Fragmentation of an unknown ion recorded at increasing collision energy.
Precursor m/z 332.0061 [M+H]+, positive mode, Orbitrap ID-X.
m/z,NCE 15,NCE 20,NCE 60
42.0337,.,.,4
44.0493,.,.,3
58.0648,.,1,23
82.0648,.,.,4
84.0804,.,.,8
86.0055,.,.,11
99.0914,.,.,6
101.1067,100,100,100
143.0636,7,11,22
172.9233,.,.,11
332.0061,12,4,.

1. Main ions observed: 172.9233 C5H2BrO2+; 143.0636 C6H11N2S+; 101.1067 C5H13N2+; 86.0055 C3H4NS+; 58.0648 C3H8N+
2. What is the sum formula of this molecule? C11H14BrN3O2S
3. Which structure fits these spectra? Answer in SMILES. CN1CCN(C(=S)NC(=O)c2ccc(Br)o2)CC1
